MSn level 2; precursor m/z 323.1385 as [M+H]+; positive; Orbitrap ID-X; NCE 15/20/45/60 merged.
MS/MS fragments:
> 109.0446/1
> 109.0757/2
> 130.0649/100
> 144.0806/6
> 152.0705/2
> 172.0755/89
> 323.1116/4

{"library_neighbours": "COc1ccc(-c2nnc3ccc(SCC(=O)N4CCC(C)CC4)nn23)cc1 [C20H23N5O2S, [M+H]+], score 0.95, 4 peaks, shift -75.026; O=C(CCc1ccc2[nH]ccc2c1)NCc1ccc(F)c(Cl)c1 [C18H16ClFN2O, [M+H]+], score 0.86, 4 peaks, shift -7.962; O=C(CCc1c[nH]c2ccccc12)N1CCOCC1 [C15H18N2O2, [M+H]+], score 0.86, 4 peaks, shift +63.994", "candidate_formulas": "C9H16F2N8O3 (-0.4 ppm), C14H19ClN6O (+1.0 ppm), C19H18N2O3 (-1.6 ppm), C8H20F2N4O7 (+3.8 ppm), C12H23FN4OS2 (+4.6 ppm); 24 CHNOPSFCl formulas within 5 ppm", "formula": "C19H18N2O3", "smiles": "COC(=O)c1cccc(NC(=O)CCc2cccc3[nH]ccc23)c1", "name": "METHYL 3-[3-(1H-INDOL-4-YL)PROPANAMIDO]BENZOATE"}
